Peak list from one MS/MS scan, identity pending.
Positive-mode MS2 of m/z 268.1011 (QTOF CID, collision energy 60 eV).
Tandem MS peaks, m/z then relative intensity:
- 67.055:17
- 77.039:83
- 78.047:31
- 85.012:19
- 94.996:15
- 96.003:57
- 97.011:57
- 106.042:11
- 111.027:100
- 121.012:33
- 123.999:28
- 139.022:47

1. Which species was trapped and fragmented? [M+H]+
2. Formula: C13H17NO3S
3. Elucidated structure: CCc1ccsc1C(=O)N1CCC(C(=O)O)CC1
4. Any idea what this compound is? 1-(3-ethylthiophene-2-carbonyl)piperidine-4-carboxylic acid
